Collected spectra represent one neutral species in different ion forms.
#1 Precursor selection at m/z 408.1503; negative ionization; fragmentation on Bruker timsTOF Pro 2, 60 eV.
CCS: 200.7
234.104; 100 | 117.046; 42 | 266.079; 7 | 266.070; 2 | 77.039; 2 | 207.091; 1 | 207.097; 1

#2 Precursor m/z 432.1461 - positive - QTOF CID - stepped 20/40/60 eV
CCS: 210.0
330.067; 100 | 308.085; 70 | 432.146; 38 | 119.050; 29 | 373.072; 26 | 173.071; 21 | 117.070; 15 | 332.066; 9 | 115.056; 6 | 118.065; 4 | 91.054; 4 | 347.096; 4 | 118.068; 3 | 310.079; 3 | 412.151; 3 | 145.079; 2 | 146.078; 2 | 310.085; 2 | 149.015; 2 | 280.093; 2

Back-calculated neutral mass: 409.1576 from 408.1503 as [M-H]-; 409.1569 from 432.1461 as [M+Na]+.
formula	C21H23N5O2S
fragments	from the [M+Na]+ precursor, 373.072 C18H14N4NaO2S+; 330.067 C17H13N3NaOS+; 308.085 C17H14N3OS+; 91.054 C7H7+
smiles	Cc1cccc(-c2nnc(SCC(=O)NC(=O)NC(C)C)n2-c2ccccc2)c1
